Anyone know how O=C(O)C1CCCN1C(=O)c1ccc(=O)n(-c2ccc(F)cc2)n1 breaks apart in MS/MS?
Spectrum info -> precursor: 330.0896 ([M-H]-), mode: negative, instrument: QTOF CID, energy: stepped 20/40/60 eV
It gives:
94.0301 7
110.0417 63
119.0619 17
121.0406 9
122.0611 80
134.0412 18
147.0569 12
149.0722 71
150.0354 8
175.0520 77
259.0882 46
286.1003 100
330.0907 42
Collision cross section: 173.7
